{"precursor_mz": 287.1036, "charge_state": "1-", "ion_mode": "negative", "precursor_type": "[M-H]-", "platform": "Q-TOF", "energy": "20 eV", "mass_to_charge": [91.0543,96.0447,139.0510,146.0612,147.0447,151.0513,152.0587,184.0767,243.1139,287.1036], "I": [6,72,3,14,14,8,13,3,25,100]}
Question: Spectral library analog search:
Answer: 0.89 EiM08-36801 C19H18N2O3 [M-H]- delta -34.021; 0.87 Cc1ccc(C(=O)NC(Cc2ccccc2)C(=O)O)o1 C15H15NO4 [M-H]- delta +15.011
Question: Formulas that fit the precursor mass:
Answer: C15H16N2O4 (-0.5 ppm), C8H22ClN4O3P (-3.2 ppm), C8H13FN8O3 (+4.9 ppm), C14H19F2O2P (+6.3 ppm), C11H12N8O2 (+8.9 ppm); 37 CHNOPSFCl formulas within 10 ppm
Question: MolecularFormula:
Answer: C15H16N2O4
Question: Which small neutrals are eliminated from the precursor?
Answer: CO2 (carbon dioxide) to 243.1139
Question: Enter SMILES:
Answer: c1cccc(CC(NC(=O)c2oc(C)nc2C)C(=O)O)c1
